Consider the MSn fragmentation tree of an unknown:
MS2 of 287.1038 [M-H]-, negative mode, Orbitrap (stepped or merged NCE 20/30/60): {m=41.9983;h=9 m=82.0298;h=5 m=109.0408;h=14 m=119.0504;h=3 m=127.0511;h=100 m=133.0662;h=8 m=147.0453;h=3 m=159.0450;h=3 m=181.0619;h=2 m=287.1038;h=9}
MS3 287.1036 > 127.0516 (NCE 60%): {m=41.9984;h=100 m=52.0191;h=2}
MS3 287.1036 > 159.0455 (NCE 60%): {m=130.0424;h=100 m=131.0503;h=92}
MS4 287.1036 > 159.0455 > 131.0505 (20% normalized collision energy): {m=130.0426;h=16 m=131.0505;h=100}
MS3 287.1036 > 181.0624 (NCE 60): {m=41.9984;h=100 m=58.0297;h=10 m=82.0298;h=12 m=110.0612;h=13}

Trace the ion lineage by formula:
C15H15N2O4- -(C10H8O2)-> C5H7N2O2-
C15H15N2O4- -(C5H8N2O2)-> C10H7O2- -(CO)-> C9H7O-
C15H15N2O4- -(C7H6O)-> C8H9N2O3-
Formula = C15H16N2O4
Smiles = O=C1CCC(NC(=O)C2COc3ccccc3C2)C(=O)N1
